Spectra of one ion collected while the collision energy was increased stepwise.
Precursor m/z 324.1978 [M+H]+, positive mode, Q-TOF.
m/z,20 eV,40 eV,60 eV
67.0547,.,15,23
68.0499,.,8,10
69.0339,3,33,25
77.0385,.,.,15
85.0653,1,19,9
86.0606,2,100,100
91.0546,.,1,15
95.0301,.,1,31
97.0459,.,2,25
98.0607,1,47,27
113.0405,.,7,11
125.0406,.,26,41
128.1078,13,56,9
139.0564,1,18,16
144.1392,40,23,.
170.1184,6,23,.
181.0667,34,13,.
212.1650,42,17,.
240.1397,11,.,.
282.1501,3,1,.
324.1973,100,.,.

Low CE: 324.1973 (C18H27FNO3+) most intense. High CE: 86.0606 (C4H8NO+) most intense.
FORMULA: C18H26FNO3
SMILES: CC(C)N(C(=O)CCCOc1ccccc1F)C1CCOCC1
